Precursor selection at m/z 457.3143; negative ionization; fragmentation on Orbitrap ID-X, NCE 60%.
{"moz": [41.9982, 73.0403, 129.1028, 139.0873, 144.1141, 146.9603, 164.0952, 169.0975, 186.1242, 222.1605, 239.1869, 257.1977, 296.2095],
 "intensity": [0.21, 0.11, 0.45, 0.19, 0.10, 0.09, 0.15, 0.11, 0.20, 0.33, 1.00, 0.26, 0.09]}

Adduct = [M-H]-
Formula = C21H42N6O5
Smiles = CC(C)CC(N)C(=O)NC(CO)C(=O)NC(CCCCN)C(=O)NC(CC(C)C)C(N)=O
Name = LSKL, Inhibitor of Thrombospondin (TSP-1)
